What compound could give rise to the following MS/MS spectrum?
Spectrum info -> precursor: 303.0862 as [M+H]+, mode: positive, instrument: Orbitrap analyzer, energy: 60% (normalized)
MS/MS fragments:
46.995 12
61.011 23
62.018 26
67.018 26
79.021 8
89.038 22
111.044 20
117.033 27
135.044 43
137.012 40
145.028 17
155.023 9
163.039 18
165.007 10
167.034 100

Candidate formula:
C16H14O6
Structure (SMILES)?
COc1cc(O)c2c(c1)OC(c1cc(O)cc(O)c1)CC2=O
Name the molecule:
Blumeatin
Literature-reported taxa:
Vitex agnus-castus, Dodonaea viscosa
